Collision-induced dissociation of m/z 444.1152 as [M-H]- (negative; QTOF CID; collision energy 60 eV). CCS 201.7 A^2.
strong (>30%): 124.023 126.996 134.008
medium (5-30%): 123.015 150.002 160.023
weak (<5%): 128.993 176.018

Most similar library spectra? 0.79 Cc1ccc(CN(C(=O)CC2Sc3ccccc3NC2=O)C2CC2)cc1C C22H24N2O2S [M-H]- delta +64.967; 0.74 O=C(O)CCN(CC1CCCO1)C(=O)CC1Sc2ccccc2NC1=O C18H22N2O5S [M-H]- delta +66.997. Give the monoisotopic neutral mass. 445.1227. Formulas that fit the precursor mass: C22H24ClN3O3S (-0.5 ppm), C15H30Cl2N5O2PS (-2.3 ppm), C20H15N9O4 (-5.0 ppm), C17H24ClN5O5S (+8.6 ppm), C17H23F4NO6S (+9.6 ppm); 257 CHNOPSFCl formulas within 10 ppm. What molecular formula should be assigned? C22H24ClN3O3S. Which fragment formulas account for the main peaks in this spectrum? 160.023 C9H6NS-; 150.002 C7H4NOS-; 134.008 C7H4NS-; 126.996 C6H4ClO-; 124.023 C6H6NS-; 123.015 C6H5NS-. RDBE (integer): 12. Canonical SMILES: O=C1Nc2ccccc2SC1CC(=O)N1CCN(CCOc2ccccc2Cl)CC1.
